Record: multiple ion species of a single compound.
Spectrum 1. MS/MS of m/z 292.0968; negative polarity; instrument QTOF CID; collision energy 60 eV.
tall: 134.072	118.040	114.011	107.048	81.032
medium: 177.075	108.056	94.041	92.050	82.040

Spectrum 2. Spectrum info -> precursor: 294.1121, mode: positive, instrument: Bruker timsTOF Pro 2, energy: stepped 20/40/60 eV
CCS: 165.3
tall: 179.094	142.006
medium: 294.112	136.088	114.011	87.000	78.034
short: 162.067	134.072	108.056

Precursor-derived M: 293.1041 from 292.0968 as [M-H]-, 293.1048 from 294.1121 as [M+H]+.
formula: C13H16ClN5O
fragments: from the [M-H]- precursor, 134.072 C7H8N3-, 118.040 C6H4N3-, 114.011 C5H5ClN-, 94.041 C4H4N3-, 82.040 C3H4N3-
smiles: Cn1cc(Cl)cc1C(=O)N1CCCCC1c1nc[nH]n1
